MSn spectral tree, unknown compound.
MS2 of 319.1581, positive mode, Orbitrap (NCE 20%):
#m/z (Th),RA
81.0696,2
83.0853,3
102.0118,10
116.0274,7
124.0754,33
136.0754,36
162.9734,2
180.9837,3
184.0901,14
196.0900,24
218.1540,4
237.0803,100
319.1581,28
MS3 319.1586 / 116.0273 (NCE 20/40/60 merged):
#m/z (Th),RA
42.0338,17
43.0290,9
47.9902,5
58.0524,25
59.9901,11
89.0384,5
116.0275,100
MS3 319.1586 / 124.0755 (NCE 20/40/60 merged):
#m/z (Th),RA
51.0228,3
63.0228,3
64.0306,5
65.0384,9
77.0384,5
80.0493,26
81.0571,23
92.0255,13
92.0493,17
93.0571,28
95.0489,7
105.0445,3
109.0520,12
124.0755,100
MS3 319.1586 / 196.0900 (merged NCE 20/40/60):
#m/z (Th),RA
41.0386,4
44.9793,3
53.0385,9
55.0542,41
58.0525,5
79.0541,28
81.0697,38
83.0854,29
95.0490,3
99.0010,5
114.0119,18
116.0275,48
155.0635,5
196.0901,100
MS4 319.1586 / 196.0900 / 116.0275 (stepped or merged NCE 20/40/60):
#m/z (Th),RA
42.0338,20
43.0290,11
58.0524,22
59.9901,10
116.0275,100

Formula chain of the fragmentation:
C16H23N4OS+, minus C13H17NO gives C3H6N3S+
C16H23N4OS+, minus C9H13N3S gives C7H10NO+
C16H23N4OS+, minus C7H9NO gives C9H14N3S+, minus C6H8 gives C3H6N3S+
adduct: [M+H]+
formula: C16H22N4OS
smiles: COc1cccc(NCc2n[nH]c(=S)n2C2CCCCC2)c1
